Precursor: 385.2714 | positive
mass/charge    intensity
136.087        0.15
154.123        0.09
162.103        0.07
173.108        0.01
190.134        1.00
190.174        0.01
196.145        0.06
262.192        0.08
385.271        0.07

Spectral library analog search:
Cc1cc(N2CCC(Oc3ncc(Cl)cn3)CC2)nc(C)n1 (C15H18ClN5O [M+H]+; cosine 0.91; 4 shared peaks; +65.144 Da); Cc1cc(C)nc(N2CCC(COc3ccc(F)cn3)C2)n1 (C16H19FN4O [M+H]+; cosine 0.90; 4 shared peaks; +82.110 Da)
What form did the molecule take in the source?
[M+H]+
Neutral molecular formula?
C21H32N6O
What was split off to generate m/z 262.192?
C6H9N3
Assigned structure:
C1CCC(Nc2cc(COC)nc(C(C)(C)C)n2)CN1c1cc(CC)ncn1
MS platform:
Orbitrap ID-X
Collision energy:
NCE 45
